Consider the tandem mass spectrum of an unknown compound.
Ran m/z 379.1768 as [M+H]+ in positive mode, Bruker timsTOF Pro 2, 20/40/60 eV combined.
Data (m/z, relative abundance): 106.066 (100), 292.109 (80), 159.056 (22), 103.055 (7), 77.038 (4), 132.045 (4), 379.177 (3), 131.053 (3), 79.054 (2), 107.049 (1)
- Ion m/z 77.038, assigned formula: C6H5+
- Neutral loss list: C4H9NO (morpholine) to 292.109
- Notable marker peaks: 77.038 = phenyl
- What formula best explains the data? C21H22N4O3
- Which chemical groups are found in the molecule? amide, tertiary amine, benzene ring, morpholine
- Proposed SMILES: O=C(Cc1n[nH]c(=O)c2ccccc12)Nc1ccc(CN2CCOCC2)cc1
